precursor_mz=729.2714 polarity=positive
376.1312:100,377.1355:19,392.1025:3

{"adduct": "[2M+Na]+", "formula": "C16H23N3O4S", "instrument": "Bruker timsTOF Pro 2", "collision_energy": "stepped 20/40/60 eV", "ccs": "255.4"}
